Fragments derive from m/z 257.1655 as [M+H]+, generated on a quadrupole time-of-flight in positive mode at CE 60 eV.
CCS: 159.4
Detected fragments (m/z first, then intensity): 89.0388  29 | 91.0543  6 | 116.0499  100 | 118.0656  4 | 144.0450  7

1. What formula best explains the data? C16H20N2O
2. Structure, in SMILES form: CC(C)(CNC(=O)c1cccc2[nH]ccc12)C1CC1
3. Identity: N-(2-cyclopropyl-2-methylpropyl)-1H-indole-4-carboxamide
